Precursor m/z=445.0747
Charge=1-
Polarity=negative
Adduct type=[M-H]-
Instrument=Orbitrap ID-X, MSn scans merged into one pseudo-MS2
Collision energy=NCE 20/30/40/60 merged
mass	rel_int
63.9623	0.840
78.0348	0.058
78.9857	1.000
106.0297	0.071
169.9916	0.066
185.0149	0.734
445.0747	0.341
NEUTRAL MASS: 446.0834
FORMULA: C19H24Cl2N2O4S
PRECURSOR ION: C19H23Cl2N2O4S-
FRAGMENTS: 169.9916 C6H4NO3S-, 106.0297 C6H4NO-, 78.9857 CH3O2S-, 78.0348 C5H4N-, 63.9623 O2S-
GROUPS: alcohol, tertiary amine, aniline nitrogen, sulfonamide, benzene ring, aryl chloride
SMILES: CN(CCc1ccc(Cl)c(Cl)c1)CC(O)COc1ccc(NS(C)(=O)=O)cc1
